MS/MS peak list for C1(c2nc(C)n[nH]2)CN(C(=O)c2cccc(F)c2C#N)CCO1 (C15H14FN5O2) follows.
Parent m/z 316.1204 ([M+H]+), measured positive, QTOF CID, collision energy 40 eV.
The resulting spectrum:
148.020 100
245.084 10
137.083 10
147.036 9
191.062 8
120.025 8
126.067 4
110.072 3
